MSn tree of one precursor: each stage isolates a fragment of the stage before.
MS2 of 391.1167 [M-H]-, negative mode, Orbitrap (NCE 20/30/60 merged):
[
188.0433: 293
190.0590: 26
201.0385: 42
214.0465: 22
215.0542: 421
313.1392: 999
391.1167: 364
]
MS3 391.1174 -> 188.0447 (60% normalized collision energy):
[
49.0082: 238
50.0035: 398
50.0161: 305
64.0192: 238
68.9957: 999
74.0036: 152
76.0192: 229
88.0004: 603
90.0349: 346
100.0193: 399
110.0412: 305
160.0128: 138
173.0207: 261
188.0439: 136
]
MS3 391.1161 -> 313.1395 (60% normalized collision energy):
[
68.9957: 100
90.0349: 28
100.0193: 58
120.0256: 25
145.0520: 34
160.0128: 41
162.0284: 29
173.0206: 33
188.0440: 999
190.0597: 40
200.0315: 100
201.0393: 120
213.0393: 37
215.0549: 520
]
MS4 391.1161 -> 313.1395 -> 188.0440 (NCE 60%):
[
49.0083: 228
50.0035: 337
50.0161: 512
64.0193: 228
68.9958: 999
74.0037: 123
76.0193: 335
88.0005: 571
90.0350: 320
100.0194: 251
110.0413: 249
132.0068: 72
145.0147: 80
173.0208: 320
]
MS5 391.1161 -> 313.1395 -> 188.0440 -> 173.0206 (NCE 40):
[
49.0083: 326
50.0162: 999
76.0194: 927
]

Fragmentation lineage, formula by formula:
C14H18F3N6O2S- -(CH2O2S)-> C13H16F3N6-
- Formula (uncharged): C14H19F3N6O2S
- Assigned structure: Cc1c(NCC2CCCN2S(C)(=O)=O)nn2c(C(F)(F)F)nnc2c1C
